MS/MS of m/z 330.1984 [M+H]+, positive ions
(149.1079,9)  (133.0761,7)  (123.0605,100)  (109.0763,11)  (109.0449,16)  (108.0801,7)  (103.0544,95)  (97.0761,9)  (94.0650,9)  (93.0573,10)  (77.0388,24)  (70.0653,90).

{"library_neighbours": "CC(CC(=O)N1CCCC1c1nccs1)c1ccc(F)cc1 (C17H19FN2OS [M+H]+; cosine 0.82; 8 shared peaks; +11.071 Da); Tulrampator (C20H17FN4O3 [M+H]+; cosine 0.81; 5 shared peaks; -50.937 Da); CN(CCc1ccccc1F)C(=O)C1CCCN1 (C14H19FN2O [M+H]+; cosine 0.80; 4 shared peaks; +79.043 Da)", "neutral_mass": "329.1903", "formula": "C19H24FN3O", "fragments": "123.0605 C8H8F+, 103.0544 C8H7+, 70.0653 C4H8N+", "diagnostic_ions": "109.0449 = fluorobenzyl; 77.0388 = phenyl; 70.0653 = pyrrolinium (proline/pyrrolidine immonium)", "smiles": "Cc1n[nH]c(C)c1C1CCCN1C(=O)CC(C)c1ccc(F)cc1", "name": "1-[2-(3,5-dimethyl-1H-pyrazol-4-yl)pyrrolidin-1-yl]-3-(4-fluorophenyl)butan-1-one", "instrument": "Bruker timsTOF Pro 2", "collision_energy": "60 eV", "ccs": "173.3"}
